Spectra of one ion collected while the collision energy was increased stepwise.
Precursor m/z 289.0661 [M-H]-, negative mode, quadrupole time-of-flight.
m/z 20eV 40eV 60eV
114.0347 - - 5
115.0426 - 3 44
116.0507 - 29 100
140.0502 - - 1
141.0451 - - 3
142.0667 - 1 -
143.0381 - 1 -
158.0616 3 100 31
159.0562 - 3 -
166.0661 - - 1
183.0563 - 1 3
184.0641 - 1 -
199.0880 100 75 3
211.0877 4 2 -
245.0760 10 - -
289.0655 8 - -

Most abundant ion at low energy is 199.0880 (C12H11N2O-); at high energy it is 116.0507 (C8H6N-).
Which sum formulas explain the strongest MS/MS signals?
245.0760 C13H13N2OS-, 199.0880 C12H11N2O-, 116.0507 C8H6N-, 115.0426 C8H5N-
What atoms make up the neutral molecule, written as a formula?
C14H14N2O3S
Write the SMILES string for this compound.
O=C(NC1(C(=O)O)CCSC1)c1ccc2[nH]ccc2c1
